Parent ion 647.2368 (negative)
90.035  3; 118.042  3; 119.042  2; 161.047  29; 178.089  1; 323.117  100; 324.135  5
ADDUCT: [2M-H]-
FORMULA: C17H16N4O3
PRECURSOR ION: C34H31N8O6-
RDBE: 12
GROUPS: carboxylic acid; amide; benzene ring
SMILES: O=C(NCC(Cc1ccccc1)C(=O)O)c1ccc2[nH]nnc2c1
INSTRUMENT: Bruker timsTOF Pro 2
COLLISION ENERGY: 40 eV
CCS: 245.1
